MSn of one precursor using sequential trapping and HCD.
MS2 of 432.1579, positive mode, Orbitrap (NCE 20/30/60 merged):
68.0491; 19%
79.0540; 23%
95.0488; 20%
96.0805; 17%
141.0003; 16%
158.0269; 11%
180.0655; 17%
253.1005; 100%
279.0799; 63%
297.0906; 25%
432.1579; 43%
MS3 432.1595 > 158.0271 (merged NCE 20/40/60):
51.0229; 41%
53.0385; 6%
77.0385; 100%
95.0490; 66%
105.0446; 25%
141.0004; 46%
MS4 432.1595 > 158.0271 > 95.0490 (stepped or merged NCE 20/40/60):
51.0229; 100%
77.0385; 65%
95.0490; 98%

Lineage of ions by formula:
C21H26N3O5S+ -(C15H18N2O3)-> C6H8NO2S+ -(HNOS)-> C6H7O+
Question: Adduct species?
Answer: [M+H]+
Question: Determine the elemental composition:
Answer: C21H25N3O5S
Question: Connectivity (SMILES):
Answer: C12CC(CN1C(=O)Nc1cc(OC)cc(OC)c1)C(NS(=O)(=O)c1ccccc1)C2
